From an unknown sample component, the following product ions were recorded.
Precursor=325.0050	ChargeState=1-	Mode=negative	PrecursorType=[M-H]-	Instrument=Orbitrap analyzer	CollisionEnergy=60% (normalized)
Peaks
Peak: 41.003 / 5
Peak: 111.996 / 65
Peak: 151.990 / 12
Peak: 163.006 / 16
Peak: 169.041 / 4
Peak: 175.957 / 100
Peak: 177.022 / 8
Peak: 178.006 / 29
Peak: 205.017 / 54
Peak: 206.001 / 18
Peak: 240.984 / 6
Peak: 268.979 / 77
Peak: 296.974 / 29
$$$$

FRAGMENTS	296.974 C11H6ClN2O4S-; 268.979 C10H6ClN2O3S-; 175.957 C5H3ClNO2S-; 111.996 C5H3ClN-; 41.003 C2HO-
NEUTRAL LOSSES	C2H4 (ethylene) to 296.974
FORMULA	C13H11ClN2O4S
RDBE	9
GROUPS	aniline nitrogen, sulfonamide, benzene ring, pyridine, aryl chloride
SMILES	O=S(=O)(Nc1ccc2c(c1)OCCO2)c1ccc(Cl)nc1
